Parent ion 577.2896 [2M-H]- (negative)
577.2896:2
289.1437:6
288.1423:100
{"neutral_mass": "289.1489", "formula": "C14H21F2NO3", "instrument": "Bruker timsTOF Pro 2", "collision_energy": "20 eV", "ccs": "229.8"}
